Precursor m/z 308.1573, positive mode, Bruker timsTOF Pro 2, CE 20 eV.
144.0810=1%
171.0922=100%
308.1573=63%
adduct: [M+H]+
formula: C16H19F2N3O
name: 3-(difluoromethyl)-1-{[2-(1-methyl-1H-pyrazol-5-yl)phenyl]methyl}pyrrolidin-3-ol
smiles: c1ccc(CN2CCC(O)(C(F)F)C2)c(-c2ccnn2C)c1
